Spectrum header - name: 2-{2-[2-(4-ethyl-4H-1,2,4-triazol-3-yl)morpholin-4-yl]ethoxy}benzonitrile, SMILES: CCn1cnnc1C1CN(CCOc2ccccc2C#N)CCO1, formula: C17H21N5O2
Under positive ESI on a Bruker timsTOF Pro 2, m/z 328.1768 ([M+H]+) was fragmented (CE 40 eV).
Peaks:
85.0527 0.230
98.0716 0.168 "C4H8N3+"
112.0770 0.271 "C6H10NO+"
146.0606 0.602 "C9H8NO+"
189.1029 0.797 "C11H13N2O+"
201.1031 0.191 "C12H13N2O+"
217.0979 1.000 "C12H13N2O2+"
231.1136 0.778 "C13H15N2O2+"
